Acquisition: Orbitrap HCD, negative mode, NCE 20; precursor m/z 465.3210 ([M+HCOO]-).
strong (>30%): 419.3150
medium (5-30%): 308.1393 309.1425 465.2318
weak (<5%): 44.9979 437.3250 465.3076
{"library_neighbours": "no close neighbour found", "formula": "C26H44O4", "fragments": "419.3150 C26H43O4-; 44.9979 CHO2-", "groups": "carboxylic acid, alcohol, steroid-type tetracycle", "name": "Obeticholic acid", "smiles": "C12CCC(C(C)CCC(=O)O)C1(C)CCC1C2C(O)C(CC)C2CC(O)CCC21C"}
